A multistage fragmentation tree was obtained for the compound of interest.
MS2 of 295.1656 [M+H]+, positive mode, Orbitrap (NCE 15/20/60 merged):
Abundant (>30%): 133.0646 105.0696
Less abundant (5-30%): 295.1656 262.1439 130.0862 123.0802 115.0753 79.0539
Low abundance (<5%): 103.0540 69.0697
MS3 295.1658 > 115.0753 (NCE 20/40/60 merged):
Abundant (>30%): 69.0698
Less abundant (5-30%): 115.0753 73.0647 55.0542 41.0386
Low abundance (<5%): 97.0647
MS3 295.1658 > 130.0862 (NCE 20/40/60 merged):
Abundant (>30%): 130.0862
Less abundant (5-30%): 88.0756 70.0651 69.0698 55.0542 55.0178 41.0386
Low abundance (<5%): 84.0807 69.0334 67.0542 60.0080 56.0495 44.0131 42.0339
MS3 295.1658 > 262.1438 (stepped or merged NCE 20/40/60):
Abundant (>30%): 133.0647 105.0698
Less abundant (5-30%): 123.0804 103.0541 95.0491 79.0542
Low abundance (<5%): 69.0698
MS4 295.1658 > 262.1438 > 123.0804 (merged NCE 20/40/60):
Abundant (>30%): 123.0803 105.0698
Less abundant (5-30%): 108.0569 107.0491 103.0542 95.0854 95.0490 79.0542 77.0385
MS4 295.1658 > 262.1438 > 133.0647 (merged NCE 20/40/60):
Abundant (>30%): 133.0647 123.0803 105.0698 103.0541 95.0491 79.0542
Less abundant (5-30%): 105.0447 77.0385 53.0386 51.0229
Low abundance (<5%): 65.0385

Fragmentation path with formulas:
C15H23N2O4+ -(C9H12N2O2)-> C6H11O2+
C15H23N2O4+ -(C9H11NO2)-> C6H12NO2+
C15H23N2O4+ -(H3NO)-> C15H20NO3+ -(C6H11NO2)-> C9H9O+
Molecular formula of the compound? C15H22N2O4. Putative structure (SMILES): Cc1cc(C)cc(C(=O)NOCCCCCC(=O)NO)c1.
